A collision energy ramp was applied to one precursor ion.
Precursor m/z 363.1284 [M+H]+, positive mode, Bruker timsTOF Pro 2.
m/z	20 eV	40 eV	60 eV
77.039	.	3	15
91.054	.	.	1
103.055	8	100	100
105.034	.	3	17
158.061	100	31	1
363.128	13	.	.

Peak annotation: 158.061 C10H8NO+; 77.039 C6H5+
What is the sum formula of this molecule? C20H18N4OS
Which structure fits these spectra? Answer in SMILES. Cc1nnc(SCc2ncc(-c3ccccc3)o2)n1Cc1ccccc1
